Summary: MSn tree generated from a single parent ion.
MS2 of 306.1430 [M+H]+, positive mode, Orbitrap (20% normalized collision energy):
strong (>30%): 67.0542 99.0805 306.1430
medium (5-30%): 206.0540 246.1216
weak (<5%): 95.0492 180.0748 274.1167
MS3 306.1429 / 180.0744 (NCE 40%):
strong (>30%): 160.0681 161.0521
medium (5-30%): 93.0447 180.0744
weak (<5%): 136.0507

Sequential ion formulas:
C13H19F3N3O2+, minus C7H10O2 gives C6H9F3N3+
- Give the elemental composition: C13H18F3N3O2
- Structure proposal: Cc1c(C(F)(F)F)nn(C)c1NC(=O)C1(COC)CCC1
